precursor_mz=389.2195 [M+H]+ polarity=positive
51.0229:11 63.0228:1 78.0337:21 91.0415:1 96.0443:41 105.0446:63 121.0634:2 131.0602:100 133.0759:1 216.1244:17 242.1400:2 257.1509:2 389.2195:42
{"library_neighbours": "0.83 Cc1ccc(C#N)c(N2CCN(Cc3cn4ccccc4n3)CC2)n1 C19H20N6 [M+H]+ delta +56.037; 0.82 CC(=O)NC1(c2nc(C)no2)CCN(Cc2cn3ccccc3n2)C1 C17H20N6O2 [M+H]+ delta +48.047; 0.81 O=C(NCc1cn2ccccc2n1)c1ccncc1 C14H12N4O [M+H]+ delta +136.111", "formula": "C21H24N8", "fragments": "216.1244 C11H14N5+; 131.0602 C8H7N2+; 105.0446 C6H5N2+; 78.0337 C5H4N+; 51.0229 C4H3+", "groups": "tertiary amine, pyridine, piperazine, imidazole, pyrazole, pyrimidine", "smiles": "Cc1cc(C)n(-c2cc(N3CCN(Cc4cn5ccccc5n4)CC3)ncn2)n1", "name": "4-(3,5-dimethyl-1H-pyrazol-1-yl)-6-[4-({imidazo[1,2-a]pyridin-2-yl}methyl)piperazin-1-yl]pyrimidine", "instrument": "Orbitrap ID-X, MSn scans merged into one pseudo-MS2", "collision_energy": "merged NCE 20/40/45/60"}
